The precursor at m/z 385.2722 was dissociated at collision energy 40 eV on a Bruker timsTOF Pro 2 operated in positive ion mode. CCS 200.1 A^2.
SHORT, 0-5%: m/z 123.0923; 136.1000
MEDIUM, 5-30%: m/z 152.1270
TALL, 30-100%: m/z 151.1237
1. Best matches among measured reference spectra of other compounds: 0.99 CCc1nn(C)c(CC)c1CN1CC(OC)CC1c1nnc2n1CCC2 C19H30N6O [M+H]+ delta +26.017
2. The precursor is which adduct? [M+H]+
3. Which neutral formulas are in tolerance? C19H37N4O2P (-1.3 ppm), C23H35F3O (+2.4 ppm), C21H32N6O (+3.0 ppm), C26H34F2 (+5.4 ppm); 28 CHNOPSFCl formulas within 10 ppm
4. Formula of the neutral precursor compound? C21H32N6O
5. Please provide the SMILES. CCc1nn(C)c(CC)c1CN1CCCC(n2ncc(N3CCC3)cc2=O)C1
